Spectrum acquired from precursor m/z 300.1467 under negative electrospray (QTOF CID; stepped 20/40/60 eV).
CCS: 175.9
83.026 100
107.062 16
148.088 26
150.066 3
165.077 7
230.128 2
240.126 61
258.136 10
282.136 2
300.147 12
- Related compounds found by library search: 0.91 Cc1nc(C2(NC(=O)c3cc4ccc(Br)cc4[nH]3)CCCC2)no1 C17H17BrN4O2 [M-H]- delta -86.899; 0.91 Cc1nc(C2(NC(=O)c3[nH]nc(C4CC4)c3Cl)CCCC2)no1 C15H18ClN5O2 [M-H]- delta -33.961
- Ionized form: [M-H]-
- Formulas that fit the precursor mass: C15H19N5O2 (+0.3 ppm), C14H23NO6 (+4.8 ppm), C9H24ClN5O4 (+7.6 ppm), C15H24FNO2S (+9.3 ppm); 23 CHNOPSFCl formulas within 10 ppm
- Give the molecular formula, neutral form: C15H19N5O2
- Major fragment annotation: 240.126 C13H14N5-; 148.088 C8H10N3-; 83.026 C3H3N2O-
- Contained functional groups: amide; pyrazole
- Any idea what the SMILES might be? Cc1nc(C2(NC(=O)c3cc(C4CC4)[nH]n3)CCCC2)no1
